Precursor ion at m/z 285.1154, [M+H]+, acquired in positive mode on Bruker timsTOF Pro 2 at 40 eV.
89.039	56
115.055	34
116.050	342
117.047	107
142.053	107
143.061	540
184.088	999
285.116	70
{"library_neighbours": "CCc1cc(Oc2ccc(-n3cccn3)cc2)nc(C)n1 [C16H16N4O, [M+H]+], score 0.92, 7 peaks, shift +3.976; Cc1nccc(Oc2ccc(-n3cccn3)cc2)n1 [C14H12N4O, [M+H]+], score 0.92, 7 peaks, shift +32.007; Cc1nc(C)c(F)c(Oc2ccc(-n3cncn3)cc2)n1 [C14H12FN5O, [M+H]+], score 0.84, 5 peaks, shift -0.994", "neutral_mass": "284.1073", "formula": "C15H13FN4O", "fragments": "143.061 C9H7N2+, 142.053 C9H6N2+", "name": "5-fluoro-2,4-dimethyl-6-[4-(1H-pyrazol-1-yl)phenoxy]pyrimidine", "smiles": "Cc1nc(C)c(F)c(Oc2ccc(-n3cccn3)cc2)n1"}
